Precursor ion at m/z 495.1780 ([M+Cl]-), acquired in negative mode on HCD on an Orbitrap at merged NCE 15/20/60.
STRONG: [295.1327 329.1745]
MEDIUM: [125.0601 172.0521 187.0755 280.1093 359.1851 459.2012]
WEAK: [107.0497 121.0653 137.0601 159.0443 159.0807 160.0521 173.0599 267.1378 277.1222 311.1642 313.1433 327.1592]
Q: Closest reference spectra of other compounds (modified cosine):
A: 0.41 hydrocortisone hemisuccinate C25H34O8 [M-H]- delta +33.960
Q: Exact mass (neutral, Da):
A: 460.2097
Q: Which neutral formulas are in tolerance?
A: C19H30F6N4S (-2.0 ppm), C25H32O8 (-2.4 ppm), C21H29ClN8O2 (-3.5 ppm), C17H33FN2O11 (+3.8 ppm), C24H33ClN4OS (+4.9 ppm); 95 CHNOPSFCl formulas within 5 ppm
Q: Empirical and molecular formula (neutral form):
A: C25H32O8
Q: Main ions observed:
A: 459.2012 C25H31O8-; 311.1642 C20H23O3-; 187.0755 C12H11O2-; 172.0521 C11H8O2-; 125.0601 C7H9O2-
Q: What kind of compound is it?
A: Pregnane steroids
Q: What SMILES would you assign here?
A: OC1(C(=O)COC(=O)CCC(=O)O)CCC2C3CCC4=CC(=O)C=CC4(C)C3C(O)CC21C
Q: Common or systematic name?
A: Prednisolone hemisuccinate
